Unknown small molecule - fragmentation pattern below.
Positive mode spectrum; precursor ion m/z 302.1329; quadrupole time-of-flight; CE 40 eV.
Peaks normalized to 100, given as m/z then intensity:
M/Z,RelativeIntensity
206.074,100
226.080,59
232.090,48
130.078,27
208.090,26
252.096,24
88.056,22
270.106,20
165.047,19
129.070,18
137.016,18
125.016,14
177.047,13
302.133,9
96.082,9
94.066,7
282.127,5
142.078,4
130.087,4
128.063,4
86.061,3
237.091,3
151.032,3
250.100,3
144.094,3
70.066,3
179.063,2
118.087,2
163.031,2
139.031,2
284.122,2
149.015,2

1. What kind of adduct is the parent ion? [M+H]+
2. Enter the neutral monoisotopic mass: 301.1245
3. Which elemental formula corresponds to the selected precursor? C15H22ClFNO2+
4. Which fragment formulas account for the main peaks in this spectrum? 232.090 C11H16ClFNO+; 226.080 C12H14ClFN+; 130.078 C10H10+
5. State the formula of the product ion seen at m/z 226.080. C12H14ClFN+
6. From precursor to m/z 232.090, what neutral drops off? C4H6O
7. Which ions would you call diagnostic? 125.016 = chlorobenzyl
8. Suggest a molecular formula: C15H21ClFNO2
9. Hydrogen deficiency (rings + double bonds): 5
10. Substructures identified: alcohol; methoxy; tertiary amine; benzene ring; piperidine; aryl chloride
11. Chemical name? 1-[4-(3-chlorophenyl)-4-fluoropiperidin-1-yl]-3-methoxypropan-2-ol
12. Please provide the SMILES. COCC(O)CN1CCC(F)(c2cccc(Cl)c2)CC1
